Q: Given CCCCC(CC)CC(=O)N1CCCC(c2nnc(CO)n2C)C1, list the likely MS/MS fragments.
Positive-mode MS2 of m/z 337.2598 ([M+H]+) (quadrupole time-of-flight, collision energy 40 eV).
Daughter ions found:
Large (> 30 %): 168.114 [C8H14N3O+]	197.140 [C9H17N4O+]
Medium (5–30 %): 128.082 [C5H10N3O+]	140.082 [C6H10N3O+]	180.114 [C9H14N3O+]
Small (≤ 5 %): 319.251 [C18H31N4O+]
CCS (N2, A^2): 185.8
